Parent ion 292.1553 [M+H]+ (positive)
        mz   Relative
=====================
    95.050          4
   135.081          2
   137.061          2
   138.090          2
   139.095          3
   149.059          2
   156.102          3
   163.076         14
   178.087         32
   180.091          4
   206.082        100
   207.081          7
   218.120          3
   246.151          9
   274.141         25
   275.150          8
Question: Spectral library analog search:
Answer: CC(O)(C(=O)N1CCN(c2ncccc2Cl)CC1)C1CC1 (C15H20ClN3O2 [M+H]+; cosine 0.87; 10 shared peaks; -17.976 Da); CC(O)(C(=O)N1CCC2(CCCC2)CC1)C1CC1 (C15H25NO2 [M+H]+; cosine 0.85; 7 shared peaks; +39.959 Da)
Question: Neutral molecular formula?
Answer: C16H21NO4
Question: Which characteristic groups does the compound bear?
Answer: amide, alcohol, methoxy, benzene ring
Question: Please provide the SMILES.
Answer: COc1ccc2c(c1)OCCN(C(=O)C(C)(O)C1CC1)C2
Question: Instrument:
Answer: Bruker timsTOF Pro 2
Question: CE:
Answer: 20 eV
Question: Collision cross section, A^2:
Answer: 165.8
